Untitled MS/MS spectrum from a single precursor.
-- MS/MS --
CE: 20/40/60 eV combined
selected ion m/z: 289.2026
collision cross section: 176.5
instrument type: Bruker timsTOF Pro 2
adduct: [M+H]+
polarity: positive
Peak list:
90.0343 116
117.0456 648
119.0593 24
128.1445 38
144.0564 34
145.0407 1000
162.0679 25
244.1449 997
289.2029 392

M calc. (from [M+H]+): 289.2026 - 1.0073 = 288.1953 Da
8 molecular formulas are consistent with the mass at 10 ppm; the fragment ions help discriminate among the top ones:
C16H24N4O +1.1 ppm, 99%
C13H25FN4O2 -2.9 ppm, 36%
C14H29N2O2P -4.7 ppm, 2%
C11H24F4N4 +5.6 ppm, 71%
C9H21FN10 +6.4 ppm, 71%
Formula C16H24N4O matches the most product ion signal (+1.1 ppm, 7 rings plus double bonds).
Main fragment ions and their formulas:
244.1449 C14H18N3O+, loss of dimethylamine or ethylamine (C2H7N)
145.0407 C8H5N2O+, loss of C8H20N2
144.0564 C8H6N3+, loss of C8H19NO
128.1445 C8H18N+, loss of C8H7N3O
117.0456 C7H5N2+, loss of C9H20N2O
Putative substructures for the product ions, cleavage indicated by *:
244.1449 *CC(CC(C)C)NC(=O)c1ccc2nccn2c1
145.0407 *C(=O)c1ccc2nccn2c1
128.1445 *C(CC(C)C)CN(C)C
117.0456 *c1ccc2nccn2c1
We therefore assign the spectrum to CC(C)CC(CN(C)C)NC(=O)c1ccc2nccn2c1, a compound of formula C16H24N4O.
